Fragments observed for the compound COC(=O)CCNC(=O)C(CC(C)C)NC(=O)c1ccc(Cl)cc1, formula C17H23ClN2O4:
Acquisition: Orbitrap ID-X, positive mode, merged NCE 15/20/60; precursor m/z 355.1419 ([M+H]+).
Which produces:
(72.0441,2)
(104.0705,85)
(129.0097,2)
(138.9941,100)
(224.0837,43)
(252.0782,19)
